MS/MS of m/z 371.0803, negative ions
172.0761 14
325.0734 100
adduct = [M+HCOO]-
candidate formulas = C18H15ClN2O2 (-0.3 ppm), C12H10N10S (+3.2 ppm), C12H19FO7S (-4.5 ppm); 37 CHNOPSFCl formulas within 5 ppm
formula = C18H15ClN2O2
precursor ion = C19H16ClN2O4-
neutral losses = CH2O2 (formic acid from the adduct) to 325.0734
smiles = Cc1ccc(-c2cc(CC(=O)Nc3ccc(Cl)cc3)no2)cc1
instrument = Orbitrap ID-X
collision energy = 20% (normalized)
